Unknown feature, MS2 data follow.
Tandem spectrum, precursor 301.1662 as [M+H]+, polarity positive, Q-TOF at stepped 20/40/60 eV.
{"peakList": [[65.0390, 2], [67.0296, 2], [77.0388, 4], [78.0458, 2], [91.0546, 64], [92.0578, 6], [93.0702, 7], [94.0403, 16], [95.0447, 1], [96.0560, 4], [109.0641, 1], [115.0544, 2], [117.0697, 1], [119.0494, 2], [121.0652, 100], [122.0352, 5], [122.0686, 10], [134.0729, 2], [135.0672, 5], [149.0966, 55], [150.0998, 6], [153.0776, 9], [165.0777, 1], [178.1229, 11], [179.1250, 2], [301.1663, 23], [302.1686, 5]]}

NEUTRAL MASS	300.1586
PRECURSOR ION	C16H21N4O2+
FRAGMENTS	149.0966 C10H13O+; 121.0652 C8H9O+; 91.0546 C7H7+
DIAGNOSTIC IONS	91.0546 = benzyl/tropylium, 77.0388 = phenyl
FORMULA	C16H20N4O2
RDBE	9
GROUPS	amide; methoxy; benzene ring
SMILES	c1(N)nccnc1C(=O)N(C)C(C)Cc1ccccc1OC
